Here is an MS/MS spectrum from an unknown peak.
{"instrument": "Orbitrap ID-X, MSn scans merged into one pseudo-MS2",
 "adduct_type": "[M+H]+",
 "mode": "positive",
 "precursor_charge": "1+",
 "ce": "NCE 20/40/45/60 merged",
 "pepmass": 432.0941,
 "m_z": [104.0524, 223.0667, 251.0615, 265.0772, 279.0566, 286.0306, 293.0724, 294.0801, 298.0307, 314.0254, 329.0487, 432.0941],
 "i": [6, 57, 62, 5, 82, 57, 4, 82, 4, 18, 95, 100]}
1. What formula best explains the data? C21H19ClFN3O2S
2. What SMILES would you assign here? COc1ccc(Nc2c(C(=O)N3CCSCC3)cnc3ccc(F)cc23)cc1Cl
